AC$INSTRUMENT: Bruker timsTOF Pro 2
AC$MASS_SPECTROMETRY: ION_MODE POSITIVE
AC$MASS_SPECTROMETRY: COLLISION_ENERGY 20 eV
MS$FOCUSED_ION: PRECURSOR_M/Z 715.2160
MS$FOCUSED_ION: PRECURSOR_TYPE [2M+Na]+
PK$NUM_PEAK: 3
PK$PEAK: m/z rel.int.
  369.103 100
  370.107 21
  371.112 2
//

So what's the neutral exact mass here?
346.1140
Formula:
C15H17F3N2O4
